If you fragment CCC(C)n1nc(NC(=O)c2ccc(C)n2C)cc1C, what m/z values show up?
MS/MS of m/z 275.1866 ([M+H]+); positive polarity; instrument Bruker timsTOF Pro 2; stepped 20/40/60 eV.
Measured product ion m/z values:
pic 79.0544 intensité 3
pic 80.0497 intensité 13
pic 81.0576 intensité 19
pic 94.0657 intensité 6
pic 96.0814 intensité 100
pic 122.0608 intensité 57
pic 124.0513 intensité 19
pic 180.1136 intensité 8
pic 201.1142 intensité 10
pic 219.1244 intensité 9
pic 257.1758 intensité 15
pic 275.1870 intensité 50
